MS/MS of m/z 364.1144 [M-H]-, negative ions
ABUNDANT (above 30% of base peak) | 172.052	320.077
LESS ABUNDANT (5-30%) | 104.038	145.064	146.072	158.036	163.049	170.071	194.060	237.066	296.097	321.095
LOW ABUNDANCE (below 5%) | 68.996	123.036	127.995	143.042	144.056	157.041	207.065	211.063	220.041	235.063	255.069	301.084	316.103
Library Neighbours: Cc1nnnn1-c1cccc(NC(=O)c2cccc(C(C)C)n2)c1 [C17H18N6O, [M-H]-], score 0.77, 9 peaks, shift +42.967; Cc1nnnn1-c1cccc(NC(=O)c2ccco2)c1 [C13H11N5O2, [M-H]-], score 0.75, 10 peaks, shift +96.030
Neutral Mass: 365.1212
Formula: C15H14F3N7O
Fragments: 163.049 C6H6F3N2-; 143.042 C6H5F2N2-; 123.036 C6H4FN2-
Smiles: Cc1nn(CC(F)(F)F)cc1C(=O)Nc1cccc(-n2nnnc2C)c1
Name: 3-methyl-N-[3-(5-methyl-1H-1,2,3,4-tetrazol-1-yl)phenyl]-1-(2,2,2-trifluoroethyl)-1H-pyrazole-4-carboxamide
Instrument: Bruker timsTOF Pro 2
Collision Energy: 40 eV
Ccs: 186.5
